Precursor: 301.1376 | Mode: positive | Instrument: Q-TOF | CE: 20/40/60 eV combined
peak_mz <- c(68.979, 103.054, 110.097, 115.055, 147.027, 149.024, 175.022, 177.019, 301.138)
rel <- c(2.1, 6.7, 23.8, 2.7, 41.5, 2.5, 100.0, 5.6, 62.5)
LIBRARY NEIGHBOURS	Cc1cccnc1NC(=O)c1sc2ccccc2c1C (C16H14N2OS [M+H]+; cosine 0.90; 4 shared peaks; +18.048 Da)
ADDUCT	[M+H]+
CANDIDATE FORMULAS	C17H20N2OS (+2.3 ppm), C15H25O2PS (-3.2 ppm), C16H22ClFO2 (+3.6 ppm), C10H17FN8S (+7.4 ppm); 38 CHNOPSFCl formulas within 10 ppm
FORMULA	C17H20N2OS
FRAGMENTS	175.022 C10H7OS+, 147.027 C9H7S+, 110.097 C7H12N+
SMILES	Cc1c(C(=O)NC2CCN(C3CC3)C2)sc2ccccc12
